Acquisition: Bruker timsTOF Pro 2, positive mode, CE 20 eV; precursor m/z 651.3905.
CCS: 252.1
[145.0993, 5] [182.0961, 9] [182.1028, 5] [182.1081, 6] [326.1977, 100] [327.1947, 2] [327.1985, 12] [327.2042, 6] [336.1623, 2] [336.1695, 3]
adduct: [2M+H]+
formula: C18H23N5O
fragments: 326.1977 C18H24N5O+, 182.1028 C7H12N5O+, 145.0993 C11H13+
rdbe: 10
groups: lactam, tertiary amine, benzene ring, piperazine
smiles: Cc1ccc2c(c1)C(n1cc(CN3CCNC(=O)C3)nn1)CCC2
